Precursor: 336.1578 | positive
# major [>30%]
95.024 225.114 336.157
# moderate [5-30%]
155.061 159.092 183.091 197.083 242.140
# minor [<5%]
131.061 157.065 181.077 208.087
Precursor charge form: [M+H]+
Monoisotopic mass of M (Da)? 335.1495
Formula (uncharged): C17H17N7O
Assign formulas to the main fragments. 242.140 C13H16N5+, 225.114 C13H13N4+, 197.083 C11H9N4+, 183.091 C12H11N2+, 95.024 C4H3N2O+
Identify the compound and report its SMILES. N#Cc1c(CCCNC(=O)c2cc[nH]n2)nn(-c2ccccc2)c1N
Which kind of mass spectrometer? Bruker timsTOF Pro 2
Energy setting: 20/40/60 eV combined
CCS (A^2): 181.4
